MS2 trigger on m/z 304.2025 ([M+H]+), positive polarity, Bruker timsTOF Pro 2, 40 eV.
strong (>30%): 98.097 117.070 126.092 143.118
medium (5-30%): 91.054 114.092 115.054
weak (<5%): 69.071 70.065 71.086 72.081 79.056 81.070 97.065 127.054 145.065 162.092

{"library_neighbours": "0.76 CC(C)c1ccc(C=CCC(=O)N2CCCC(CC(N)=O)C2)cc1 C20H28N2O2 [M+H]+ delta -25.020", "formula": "C17H25N3O2", "groups": "amide, primary amine, benzene ring, piperidine", "smiles": "CC1CCC(C(N)=O)CN1C(=O)CCC(N)c1ccccc1", "name": "1-(4-amino-4-phenylbutanoyl)-6-methylpiperidine-3-carboxamide"}
